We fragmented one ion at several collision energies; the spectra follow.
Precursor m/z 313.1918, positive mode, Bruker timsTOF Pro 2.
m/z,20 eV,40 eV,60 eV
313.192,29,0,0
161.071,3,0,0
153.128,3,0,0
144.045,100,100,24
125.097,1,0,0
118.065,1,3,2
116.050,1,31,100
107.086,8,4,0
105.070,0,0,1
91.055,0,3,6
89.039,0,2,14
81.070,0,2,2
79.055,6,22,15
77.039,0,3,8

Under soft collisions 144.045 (C9H6NO+) leads; under hard collisions 116.050 (C8H6N+) leads.
Q: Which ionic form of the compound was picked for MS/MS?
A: [M+H]+
Q: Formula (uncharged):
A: C19H24N2O2
Q: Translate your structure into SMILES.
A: CCOC1CC(NC(=O)c2ccc3cc[nH]c3c2)C12CCCC2
